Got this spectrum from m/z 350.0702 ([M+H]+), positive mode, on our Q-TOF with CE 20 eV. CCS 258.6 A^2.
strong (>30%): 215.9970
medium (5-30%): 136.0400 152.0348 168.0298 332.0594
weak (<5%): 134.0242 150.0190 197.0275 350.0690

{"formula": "C16H15NO6S", "smiles": "O=C(O)c1ccc(NS(=O)(=O)c2ccc3c(c2)CCCO3)cc1O", "name": "4-(3,4-dihydro-2H-1-benzopyran-6-sulfonamido)-2-hydroxybenzoic acid"}
